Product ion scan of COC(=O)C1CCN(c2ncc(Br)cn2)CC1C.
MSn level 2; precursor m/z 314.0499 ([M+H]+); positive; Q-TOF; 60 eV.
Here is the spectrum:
185.966:100 156.940:60 107.048:32 158.956:26 225.996:23 173.966:19 223.983:18 211.982:16 197.967:16 183.950:12 79.055:11
